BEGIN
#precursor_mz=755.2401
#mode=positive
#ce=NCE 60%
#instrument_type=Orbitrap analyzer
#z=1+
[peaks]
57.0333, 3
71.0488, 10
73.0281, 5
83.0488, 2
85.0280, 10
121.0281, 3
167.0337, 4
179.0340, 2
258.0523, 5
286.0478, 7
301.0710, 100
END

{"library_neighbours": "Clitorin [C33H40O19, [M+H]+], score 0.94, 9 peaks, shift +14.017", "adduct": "[M+H]+", "formula": "C34H42O19", "precursor_ion": "C34H43O19+", "fragments": "301.0710 C16H13O6+, 85.0280 C4H5O2+, 71.0488 C4H7O+", "class": "Phenylpropanoids and polyketides > Flavonoids > Flavonoid glycosides", "np_class": "Shikimates and Phenylpropanoids; Flavonoids; Flavonols", "smiles": "COc1cc(O)c2c(=O)c(OC3OC(COC4OC(C)C(O)C(OC5OC(C)C(O)C(O)C5O)C4O)C(O)C(O)C3O)c(-c3ccc(O)cc3)oc2c1", "name": "Catharticin", "reported_from": "Rhamnus thymifolius, Rhamnus disperma and 1 more"}
